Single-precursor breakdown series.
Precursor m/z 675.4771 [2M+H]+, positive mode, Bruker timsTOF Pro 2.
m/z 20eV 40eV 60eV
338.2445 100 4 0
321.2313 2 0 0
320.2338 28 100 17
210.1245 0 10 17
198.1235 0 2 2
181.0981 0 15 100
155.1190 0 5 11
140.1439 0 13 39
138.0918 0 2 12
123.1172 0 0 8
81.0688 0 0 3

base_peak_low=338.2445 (C18H32N3O3+); base_peak_high=181.0981 (C9H13N2O2+)
Fragment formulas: 338.2445 C18H32N3O3+; 320.2338 C18H30N3O2+; 210.1245 C10H16N3O2+; 181.0981 C9H13N2O2+; 155.1190 C8H15N2O+; 140.1439 C9H18N+; 138.0918 C8H12NO+. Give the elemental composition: C18H31N3O3. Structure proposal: Cc1noc(C)c1C(C)CNC(=O)NCC(C)(O)C1CCCCC1.
